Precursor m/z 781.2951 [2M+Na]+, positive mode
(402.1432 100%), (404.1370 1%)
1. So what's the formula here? C21H21N3O4
2. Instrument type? Bruker timsTOF Pro 2
3. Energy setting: 20 eV
4. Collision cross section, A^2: 272.5
